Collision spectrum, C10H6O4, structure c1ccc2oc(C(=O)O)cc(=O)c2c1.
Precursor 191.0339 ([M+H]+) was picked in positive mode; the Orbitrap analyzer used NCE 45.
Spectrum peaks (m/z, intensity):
peak_mz | height | Ion
--- | --- | ---
191.034 | 220 | C10H7O4+
163.039 | 30 | C9H7O3+
147.044 | 295 | C9H7O2+
121.028 | 95 | 
103.054 | 31 | C8H7+
95.049 | 1000 | 
91.054 | 309 | 
77.038 | 123 | C6H5+
68.997 | 87 | 
53.038 | 47 | 
53.002 | 24 | 
51.023 | 30 | 
